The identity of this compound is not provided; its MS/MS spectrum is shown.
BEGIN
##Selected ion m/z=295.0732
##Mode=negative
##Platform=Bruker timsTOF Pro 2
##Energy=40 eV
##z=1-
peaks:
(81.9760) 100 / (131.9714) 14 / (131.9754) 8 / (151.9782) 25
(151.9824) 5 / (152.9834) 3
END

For [M-H]- the neutral molecule weighs 295.0732 + 1.0073 = 296.0805.
Of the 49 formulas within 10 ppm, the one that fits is C11H15F3N2O2S (-0.5 ppm, RDBE 4).
The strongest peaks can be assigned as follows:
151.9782 C4HF3NS-, loss of C7H13NO2
131.9714 C4F2NS-, loss of C7H14FNO2
81.9760 C3NS-, loss of C8H14F3NO2
Cleaved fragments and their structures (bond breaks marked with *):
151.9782 *c1nc(C(F)(F)F)cs1
81.9760 *c1csc(*)n1
Output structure CCC(NC(=O)C(C)OC)c1nc(C(F)(F)F)cs1, formula C11H15F3N2O2S.
